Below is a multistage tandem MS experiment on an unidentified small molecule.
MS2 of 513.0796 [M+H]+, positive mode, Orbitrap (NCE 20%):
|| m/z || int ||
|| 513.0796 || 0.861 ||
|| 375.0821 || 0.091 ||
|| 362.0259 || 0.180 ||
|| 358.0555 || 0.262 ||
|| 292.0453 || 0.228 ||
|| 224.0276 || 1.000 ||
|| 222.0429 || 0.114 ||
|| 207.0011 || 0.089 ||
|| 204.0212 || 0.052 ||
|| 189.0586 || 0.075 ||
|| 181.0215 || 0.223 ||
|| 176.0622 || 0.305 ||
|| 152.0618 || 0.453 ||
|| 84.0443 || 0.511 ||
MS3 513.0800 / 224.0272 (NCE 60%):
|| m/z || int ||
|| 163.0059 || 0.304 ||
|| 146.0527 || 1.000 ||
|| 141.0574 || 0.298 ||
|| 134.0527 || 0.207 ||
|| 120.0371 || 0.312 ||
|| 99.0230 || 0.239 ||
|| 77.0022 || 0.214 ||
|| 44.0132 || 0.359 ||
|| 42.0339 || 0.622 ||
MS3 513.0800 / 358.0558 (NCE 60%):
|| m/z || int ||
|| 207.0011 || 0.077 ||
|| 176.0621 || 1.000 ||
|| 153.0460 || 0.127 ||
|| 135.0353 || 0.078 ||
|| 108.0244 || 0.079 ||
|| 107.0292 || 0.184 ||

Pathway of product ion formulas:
C24H17Cl2F2N6O+, minus C13H9ClFN5 gives C11H8ClFNO+
{"formula": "C24H16Cl2F2N6O", "smiles": "n1cc2cc(NC(=O)C3=C(C)NC(c4ccnc(Cl)c4)=NC3c3ccc(Cl)cc3F)c(F)cc2[nH]1"}
